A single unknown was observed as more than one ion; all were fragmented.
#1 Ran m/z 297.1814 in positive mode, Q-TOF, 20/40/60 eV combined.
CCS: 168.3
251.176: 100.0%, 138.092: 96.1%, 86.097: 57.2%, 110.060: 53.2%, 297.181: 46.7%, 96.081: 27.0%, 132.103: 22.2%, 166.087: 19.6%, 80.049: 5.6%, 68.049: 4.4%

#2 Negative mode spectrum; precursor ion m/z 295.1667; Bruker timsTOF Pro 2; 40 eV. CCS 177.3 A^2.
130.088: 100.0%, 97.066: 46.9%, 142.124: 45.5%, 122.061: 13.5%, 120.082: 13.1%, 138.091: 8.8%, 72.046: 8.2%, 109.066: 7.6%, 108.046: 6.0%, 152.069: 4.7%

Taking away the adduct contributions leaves 296.1741 from 297.1814 as [M+H]+; 296.1740 from 295.1667 as [M-H]-.
{"formula": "C15H24N2O4", "fragments": "from the [M+H]+ precursor, 251.176 C14H23N2O2+, 138.092 C8H12NO+, 110.060 C6H8NO+, 96.081 C6H10N+, 86.097 C5H12N+", "smiles": "CCC(C)C(NC(=O)C(C)Cc1c(C)noc1C)C(=O)O", "name": "(2S,3S)-2-{2-[(3,5-dimethyl-1,2-oxazol-4-yl)methyl]propanamido}-3-methylpentanoic acid"}
